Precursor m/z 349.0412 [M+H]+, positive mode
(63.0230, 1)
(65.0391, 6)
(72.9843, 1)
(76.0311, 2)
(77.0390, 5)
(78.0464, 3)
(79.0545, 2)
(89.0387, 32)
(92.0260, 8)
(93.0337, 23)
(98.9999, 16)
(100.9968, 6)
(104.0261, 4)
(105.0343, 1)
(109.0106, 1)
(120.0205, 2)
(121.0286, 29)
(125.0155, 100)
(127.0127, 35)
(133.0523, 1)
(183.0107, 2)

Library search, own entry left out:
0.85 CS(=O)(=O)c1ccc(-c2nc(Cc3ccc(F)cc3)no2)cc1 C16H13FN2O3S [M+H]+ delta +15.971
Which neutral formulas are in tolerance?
C16H13ClN2O3S (+1.1 ppm), C14H9FN4O4S (+3.1 ppm), C12H13ClN2O8 (-6.1 ppm), C11H10F6N2O2S (-8.0 ppm), C12H17N2O4PS2 (-8.1 ppm); 135 CHNOPSFCl formulas within 10 ppm
Candidate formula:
C16H13ClN2O3S
Precursor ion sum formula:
C16H14ClN2O3S+
Write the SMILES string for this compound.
CS(=O)(=O)c1ccc(-c2nc(Cc3ccccc3Cl)no2)cc1
Identify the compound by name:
3-[(2-chlorophenyl)methyl]-5-(4-methanesulfonylphenyl)-1,2,4-oxadiazole
Instrument:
Bruker timsTOF Pro 2
CE:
60 eV
Collision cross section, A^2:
181.9
